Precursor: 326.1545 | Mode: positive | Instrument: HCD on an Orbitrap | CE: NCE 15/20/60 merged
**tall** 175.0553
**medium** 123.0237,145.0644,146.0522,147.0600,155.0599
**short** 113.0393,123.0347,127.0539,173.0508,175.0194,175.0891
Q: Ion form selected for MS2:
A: [M+H]+
Q: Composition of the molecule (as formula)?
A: C20H20FNO2
Q: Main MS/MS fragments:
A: 175.0553 C11H8FO+, 147.0600 C10H8F+, 146.0522 C10H7F+
Q: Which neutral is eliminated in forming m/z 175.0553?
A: C9H13NO
Q: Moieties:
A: alcohol, secondary amine, benzene ring, furan, aryl fluoride
Q: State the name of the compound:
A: 2-({[5-(4-fluorophenyl)-2-furyl]methyl}amino)-1-phenyl-1-propanol
Q: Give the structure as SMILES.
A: CC(NCc1ccc(-c2ccc(F)cc2)o1)C(O)c1ccccc1
